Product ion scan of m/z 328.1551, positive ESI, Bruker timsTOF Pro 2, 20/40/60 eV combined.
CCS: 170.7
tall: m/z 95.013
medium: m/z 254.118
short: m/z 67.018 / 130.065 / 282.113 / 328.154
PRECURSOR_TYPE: [M+H]+
Deduce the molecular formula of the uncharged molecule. C19H21NO4
Proposed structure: CCOC(=O)C(Cc1ccccc1)N(C(=O)c1ccoc1)C1CC1
